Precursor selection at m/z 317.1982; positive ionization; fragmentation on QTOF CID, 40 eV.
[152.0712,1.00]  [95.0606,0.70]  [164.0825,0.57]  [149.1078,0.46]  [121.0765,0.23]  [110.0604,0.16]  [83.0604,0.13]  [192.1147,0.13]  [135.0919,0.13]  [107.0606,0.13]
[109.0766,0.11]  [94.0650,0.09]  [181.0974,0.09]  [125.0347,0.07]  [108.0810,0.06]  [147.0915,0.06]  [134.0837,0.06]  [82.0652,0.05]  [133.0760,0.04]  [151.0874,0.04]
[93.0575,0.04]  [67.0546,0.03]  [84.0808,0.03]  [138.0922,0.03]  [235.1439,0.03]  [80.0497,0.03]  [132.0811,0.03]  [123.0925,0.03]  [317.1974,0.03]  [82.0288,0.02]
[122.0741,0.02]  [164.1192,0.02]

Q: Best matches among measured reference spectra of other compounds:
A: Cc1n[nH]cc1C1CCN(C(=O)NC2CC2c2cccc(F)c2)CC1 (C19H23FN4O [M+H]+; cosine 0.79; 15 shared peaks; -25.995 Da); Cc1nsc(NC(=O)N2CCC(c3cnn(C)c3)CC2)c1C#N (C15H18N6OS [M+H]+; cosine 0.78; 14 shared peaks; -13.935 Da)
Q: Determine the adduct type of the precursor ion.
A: [M+H]+
Q: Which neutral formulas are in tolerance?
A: C10H24N10S (+1.0 ppm), C17H24N4O2 (+3.2 ppm), C14H28ClF3N2 (+5.1 ppm); 19 CHNOPSFCl formulas within 10 ppm
Q: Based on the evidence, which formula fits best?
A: C17H24N4O2
Q: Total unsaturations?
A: 8
Q: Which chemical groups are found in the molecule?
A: amide, piperidine, pyrazole
Q: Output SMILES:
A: N1(C(=O)c2cc(C(C)(C)C)on2)CCC(c2c[nH]nc2C)CC1
